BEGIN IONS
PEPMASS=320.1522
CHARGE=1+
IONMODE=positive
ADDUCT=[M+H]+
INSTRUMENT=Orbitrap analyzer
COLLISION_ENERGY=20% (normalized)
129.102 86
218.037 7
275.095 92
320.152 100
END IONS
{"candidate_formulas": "C16H22N3O2P (-0.1 ppm), C17H22ClN3O (-0.7 ppm), C15H18FN5O2 (+1.5 ppm), C15H26FNOS2 (+2.9 ppm), C10H19ClFN9 (+4.2 ppm); 14 CHNOPSFCl formulas within 5 ppm", "formula": "C17H22ClN3O", "fragments": "275.095 C15H16ClN2O+; 218.037 C12H9ClNO+; 129.102 C6H13N2O+", "neutral_losses": "C2H7N (dimethylamine or ethylamine) to 275.095", "rdbe": "8", "smiles": "CN(C)CCCNC(=O)c1cc(-c2ccc(Cl)cc2)cn1C", "name": "4-(4-chlorophenyl)-N-[3-(dimethylamino)propyl]-1-methyl-1H-pyrrole-2-carboxamide"}
